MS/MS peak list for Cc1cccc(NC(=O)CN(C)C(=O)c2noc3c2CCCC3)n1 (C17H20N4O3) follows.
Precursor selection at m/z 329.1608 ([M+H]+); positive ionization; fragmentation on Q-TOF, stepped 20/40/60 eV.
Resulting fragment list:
| m/z | rel. int. | ion |
|---|---|---|
| 124.0763 | 999 | C7H10NO+ |
| 109.0765 | 803 | C6H9N2+ |
| 311.1509 | 765 | C17H19N4O2+ |
| 221.0927 | 675 | C11H13N2O3+ |
| 193.0978 | 602 | C10H13N2O2+ |
| 329.1619 | 391 | C17H21N4O3+ |
| 92.0498 | 296 | C6H6N+ |
| 135.0564 | 267 | C7H7N2O+ |
| 258.1241 | 259 |  |
| 134.0605 | 256 | C8H8NO+ |
| 122.0606 | 213 | C7H8NO+ |
| 96.0812 | 202 | C6H10N+ |
